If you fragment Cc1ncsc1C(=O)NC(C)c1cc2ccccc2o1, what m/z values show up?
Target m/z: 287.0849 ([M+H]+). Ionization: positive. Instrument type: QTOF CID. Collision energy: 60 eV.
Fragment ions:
S, > 30 % at m/z 91.0547 100.0220 115.0552 117.0707.
M, 5–30 % at m/z 70.9958 73.0111 126.0016 127.0550 143.0287 145.0660.
W, ≤ 5 % at m/z 98.0064 144.0573.
